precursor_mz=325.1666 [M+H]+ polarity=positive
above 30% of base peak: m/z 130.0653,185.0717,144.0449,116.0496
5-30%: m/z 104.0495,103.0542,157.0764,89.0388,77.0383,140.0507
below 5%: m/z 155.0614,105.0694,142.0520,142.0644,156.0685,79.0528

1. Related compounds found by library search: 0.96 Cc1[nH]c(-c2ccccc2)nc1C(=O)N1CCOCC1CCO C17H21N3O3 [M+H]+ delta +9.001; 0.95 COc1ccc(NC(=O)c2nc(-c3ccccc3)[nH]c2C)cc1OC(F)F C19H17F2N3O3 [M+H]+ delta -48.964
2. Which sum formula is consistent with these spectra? C18H20N4O2
3. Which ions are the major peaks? 185.0717 C11H9N2O+; 157.0764 C10H9N2+; 140.0507 C10H6N+; 104.0495 C7H6N+; 77.0383 C6H5+
4. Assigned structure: c1cccc(-c2nc(C(=O)N3CCN4C(=O)CCC4C3)c(C)[nH]2)c1
5. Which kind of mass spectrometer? Bruker timsTOF Pro 2
6. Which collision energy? 60 eV
7. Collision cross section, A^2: 174.8
